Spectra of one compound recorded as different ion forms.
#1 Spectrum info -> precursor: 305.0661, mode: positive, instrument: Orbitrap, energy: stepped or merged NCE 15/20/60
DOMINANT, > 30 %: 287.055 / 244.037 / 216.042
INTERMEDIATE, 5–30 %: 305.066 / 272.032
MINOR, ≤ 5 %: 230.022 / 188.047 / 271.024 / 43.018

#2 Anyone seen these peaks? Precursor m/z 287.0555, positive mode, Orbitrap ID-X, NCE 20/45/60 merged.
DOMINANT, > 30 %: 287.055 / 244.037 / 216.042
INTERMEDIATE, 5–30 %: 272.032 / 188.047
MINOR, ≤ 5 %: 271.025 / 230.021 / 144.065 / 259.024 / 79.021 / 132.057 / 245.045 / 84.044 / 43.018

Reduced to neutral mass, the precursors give 304.0588 from 305.0661 as [M+H]+, 304.0588 from 287.0555 as [M+H-H2O]+.
1. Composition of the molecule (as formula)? C15H12O7
2. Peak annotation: from the [M+H-H2O]+ precursor, 272.032 C14H8O6+, 271.025 C14H7O6+, 244.037 C13H8O5+, 216.042 C12H8O4+, 188.047 C11H8O3+
3. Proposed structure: COc1cc2oc3c(c(=O)c2c(C(=O)O)c1O)COC(C)=C3
